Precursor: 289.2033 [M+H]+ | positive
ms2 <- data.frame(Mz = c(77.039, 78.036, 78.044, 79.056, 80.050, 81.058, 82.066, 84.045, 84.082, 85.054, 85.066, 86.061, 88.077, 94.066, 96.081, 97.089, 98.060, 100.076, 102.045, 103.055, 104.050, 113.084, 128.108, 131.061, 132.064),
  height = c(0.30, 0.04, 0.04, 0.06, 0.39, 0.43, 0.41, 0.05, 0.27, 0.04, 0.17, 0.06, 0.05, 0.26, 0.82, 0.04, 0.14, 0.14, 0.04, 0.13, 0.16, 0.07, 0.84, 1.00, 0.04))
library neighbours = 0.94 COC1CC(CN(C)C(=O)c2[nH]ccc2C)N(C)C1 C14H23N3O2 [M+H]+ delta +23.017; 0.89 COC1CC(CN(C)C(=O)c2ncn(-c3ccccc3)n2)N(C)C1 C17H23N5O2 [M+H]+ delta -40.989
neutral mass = 288.1950
candidate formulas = C15H29ClN2O (-2.8 ppm), C16H24N4O (+3.5 ppm), C16H32S2 (+5.1 ppm), C13H28N4OS (-8.2 ppm), C9H21FN10 (+8.9 ppm); 9 CHNOPSFCl formulas within 10 ppm
formula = C16H24N4O
fragments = 131.061 C8H7N2+, 128.108 C7H14NO+, 96.081 C6H10N+
smiles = C1(OC)CC(CN(C)Cc2ccc3cn[nH]c3c2)N(C)C1
name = [(1H-indazol-6-yl)methyl]({[(2S,4S)-4-methoxy-1-methylpyrrolidin-2-yl]methyl})methylamine
instrument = Bruker timsTOF Pro 2
collision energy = 60 eV
ccs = 166.1
